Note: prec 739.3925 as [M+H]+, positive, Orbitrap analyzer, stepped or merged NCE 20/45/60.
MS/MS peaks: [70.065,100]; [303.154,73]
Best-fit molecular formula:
C40H50N8O6
What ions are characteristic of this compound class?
70.065 = pyrrolinium (proline/pyrrolidine immonium)
Degree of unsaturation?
20
Compound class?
Organic acids and derivatives > Carboxylic acids and derivatives > Amino acids, peptides, and analogues
Name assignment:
Daclatasvir
Deduced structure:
COC(=O)NC(C(=O)N1CCCC1c1ncc(-c2ccc(-c3ccc(-c4cnc(C5CCCN5C(=O)C(NC(=O)OC)C(C)C)[nH]4)cc3)cc2)[nH]1)C(C)C
